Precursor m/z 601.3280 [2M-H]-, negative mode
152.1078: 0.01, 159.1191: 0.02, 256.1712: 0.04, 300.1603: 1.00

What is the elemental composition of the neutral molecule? C18H23NO3
Product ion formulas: 300.1603 C18H22NO3-; 256.1712 C17H22NO-
Which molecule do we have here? 3-(1-cyclopropanecarbonylpiperidin-4-yl)-3-phenylpropanoic acid
Structure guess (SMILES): O=C(O)CC(c1ccccc1)C1CCN(C(=O)C2CC2)CC1
MS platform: Bruker timsTOF Pro 2
Energy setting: 40 eV
Collision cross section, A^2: 254.6
